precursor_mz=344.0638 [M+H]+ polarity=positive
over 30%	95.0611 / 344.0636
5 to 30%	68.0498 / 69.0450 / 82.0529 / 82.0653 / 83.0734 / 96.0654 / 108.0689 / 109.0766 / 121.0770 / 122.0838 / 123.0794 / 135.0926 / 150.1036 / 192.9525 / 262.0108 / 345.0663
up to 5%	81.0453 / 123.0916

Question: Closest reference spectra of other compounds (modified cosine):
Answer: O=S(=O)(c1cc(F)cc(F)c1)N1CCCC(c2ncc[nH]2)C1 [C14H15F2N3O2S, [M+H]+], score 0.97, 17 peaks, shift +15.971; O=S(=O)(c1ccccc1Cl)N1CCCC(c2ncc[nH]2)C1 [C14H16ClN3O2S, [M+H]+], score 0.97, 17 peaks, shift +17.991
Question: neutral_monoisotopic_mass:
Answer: 343.0558
Question: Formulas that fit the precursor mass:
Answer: C14H15ClFN3O2S (+2.2 ppm), C7H15ClF4N5O2P (-6.6 ppm), C12H19Cl2NO6 (-7.1 ppm), C9H9F4N5O5 (+7.4 ppm), C14H12ClF2N3O3 (+8.7 ppm); 101 CHNOPSFCl formulas within 10 ppm
Question: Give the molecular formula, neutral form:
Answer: C14H15ClFN3O2S
Question: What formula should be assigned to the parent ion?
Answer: C14H16ClFN3O2S+
Question: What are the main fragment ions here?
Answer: 262.0108 C10H10ClFNO2S+; 192.9525 C6H3ClFO2S+; 109.0766 C6H9N2+; 83.0734 C5H9N+; 82.0653 C5H8N+; 82.0529 C4H6N2+; 69.0450 C3H5N2+; 68.0498 C4H6N+
Question: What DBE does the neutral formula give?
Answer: 8
Question: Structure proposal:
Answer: c1cc(F)c(S(=O)(=O)N2CCCC(c3ncc[nH]3)C2)cc1Cl
Question: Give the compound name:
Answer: 1-(5-chloro-2-fluorobenzenesulfonyl)-3-(1H-imidazol-2-yl)piperidine
Question: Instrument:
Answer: Bruker timsTOF Pro 2
Question: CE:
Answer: 40 eV
Question: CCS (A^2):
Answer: 172.4
